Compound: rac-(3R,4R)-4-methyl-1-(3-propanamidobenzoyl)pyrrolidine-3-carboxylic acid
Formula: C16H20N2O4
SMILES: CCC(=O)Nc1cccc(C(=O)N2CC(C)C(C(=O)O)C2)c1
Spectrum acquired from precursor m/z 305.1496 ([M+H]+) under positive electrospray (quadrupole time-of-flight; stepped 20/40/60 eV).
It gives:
92.050	9
112.076	2
120.081	6
133.052	3
148.076	23
176.071	100
287.139	3
305.150	15
